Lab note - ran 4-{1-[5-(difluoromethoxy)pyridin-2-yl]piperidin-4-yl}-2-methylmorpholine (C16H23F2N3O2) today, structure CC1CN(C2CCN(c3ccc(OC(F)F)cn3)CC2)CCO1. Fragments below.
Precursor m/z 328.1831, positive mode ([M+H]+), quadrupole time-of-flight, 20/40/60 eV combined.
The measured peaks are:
173.053 ... 1.00 C7H7F2N2O+
227.100 ... 0.64 C11H13F2N2O+
328.184 ... 0.50 C16H24F2N3O2+
123.056 ... 0.26
199.068 ... 0.13 C9H9F2N2O+
144.026 ... 0.06 C6H4F2NO+
149.072 ... 0.06
94.029 ... 0.03
Collision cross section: 168.7
